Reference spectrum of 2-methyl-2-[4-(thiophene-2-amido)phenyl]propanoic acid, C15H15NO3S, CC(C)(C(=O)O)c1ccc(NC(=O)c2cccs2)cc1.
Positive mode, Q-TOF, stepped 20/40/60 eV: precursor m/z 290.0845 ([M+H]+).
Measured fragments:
Big peaks (30-100%): m/z 110.9904; 244.0794; 290.0854
Mid-size peaks (5-30%): m/z 82.9949; 135.0812; 204.0486
Ion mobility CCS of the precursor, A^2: 170.9
